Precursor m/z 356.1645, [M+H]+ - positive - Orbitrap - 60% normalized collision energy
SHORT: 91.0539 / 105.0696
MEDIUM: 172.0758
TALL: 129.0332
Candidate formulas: C24H21NO2 (0.0 ppm), C14H27F2N3OS2 (+2.4 ppm), C19H24F3NS (-2.6 ppm), C13H23F6NO3 (-2.8 ppm), C13H23F2N3O6 (+4.9 ppm); 30 CHNOPSFCl formulas within 5 ppm
Formula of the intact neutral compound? C24H21NO2
Molecular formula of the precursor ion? C24H22NO2+
Annotated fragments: 172.0758 C11H10NO+; 129.0332 C9H5O+; 91.0539 C7H7+
Informative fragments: 91.0539 = benzyl/tropylium
Substructures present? amide, benzene ring, alkyne
Write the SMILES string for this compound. N(CCOc1ccccc1Cc1ccccc1)C(=O)C#Cc1ccccc1
